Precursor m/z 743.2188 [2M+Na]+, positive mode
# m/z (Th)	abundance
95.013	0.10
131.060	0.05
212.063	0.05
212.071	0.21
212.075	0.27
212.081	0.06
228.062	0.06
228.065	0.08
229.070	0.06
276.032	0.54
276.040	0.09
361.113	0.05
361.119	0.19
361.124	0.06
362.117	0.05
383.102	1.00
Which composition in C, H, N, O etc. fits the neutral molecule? C18H20N2O4S
SMILES: c1ccc(C(=O)N2CCc3cc(S(=O)(=O)N4CCCCC4)ccc32)o1
So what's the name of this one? 1-(furan-2-carbonyl)-5-(piperidine-1-sulfonyl)-2,3-dihydro-1H-indole
MS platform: Bruker timsTOF Pro 2
Collision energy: 60 eV
Collision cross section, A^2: 264.3
